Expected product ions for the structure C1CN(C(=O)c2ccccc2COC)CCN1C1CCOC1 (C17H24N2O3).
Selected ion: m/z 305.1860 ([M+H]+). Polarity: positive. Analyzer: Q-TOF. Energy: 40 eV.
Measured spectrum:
[91.0544 440]
[119.0496 911]
[149.0604 1000]
[154.1110 38]
[160.0759 68]
[273.1581 38]
Collision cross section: 165.5
